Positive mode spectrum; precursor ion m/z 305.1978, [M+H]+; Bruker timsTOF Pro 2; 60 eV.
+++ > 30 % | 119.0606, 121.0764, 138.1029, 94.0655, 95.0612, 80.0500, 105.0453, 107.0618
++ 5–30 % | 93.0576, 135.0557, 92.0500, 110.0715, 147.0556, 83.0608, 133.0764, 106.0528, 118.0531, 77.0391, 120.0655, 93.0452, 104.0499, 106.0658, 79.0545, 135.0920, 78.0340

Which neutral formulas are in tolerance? C16H24N4O2 (+2.0 ppm), C16H32OS2 (+3.5 ppm), C11H24F4N4O (+6.2 ppm), C13H28N4O2S (-9.1 ppm); 12 CHNOPSFCl formulas within 10 ppm. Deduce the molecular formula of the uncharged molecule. C16H24N4O2. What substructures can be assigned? amide; lactam; pyrazole. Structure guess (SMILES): C=C(C)CNC(=O)C1CCC(=O)N(CC)C1c1cnn(C)c1.
